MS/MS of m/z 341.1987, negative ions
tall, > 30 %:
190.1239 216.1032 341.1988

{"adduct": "[M-H]-", "neutral_mass": "342.2056", "formula": "C19H26N4O2", "name": "2-[(4-hydroxyphenyl)methyl]-N-(1,3,5-trimethyl-1H-pyrazol-4-yl)piperidine-1-carboxamide", "smiles": "Cc1nn(C)c(C)c1NC(=O)N1CCCCC1Cc1ccc(O)cc1", "instrument": "Bruker timsTOF Pro 2", "collision_energy": "20 eV", "ccs": "187.4"}
